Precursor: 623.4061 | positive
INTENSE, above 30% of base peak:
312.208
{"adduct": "[2M+H]+", "formula": "C19H25N3O", "fragments": "312.208 C19H26N3O+", "instrument": "Bruker timsTOF Pro 2", "collision_energy": "20 eV", "ccs": "266.7"}
